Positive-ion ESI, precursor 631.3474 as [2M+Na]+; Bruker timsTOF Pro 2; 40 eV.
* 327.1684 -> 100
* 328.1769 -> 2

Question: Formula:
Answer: C17H24N2O3
Question: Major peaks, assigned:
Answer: 327.1684 C17H24N2NaO3+
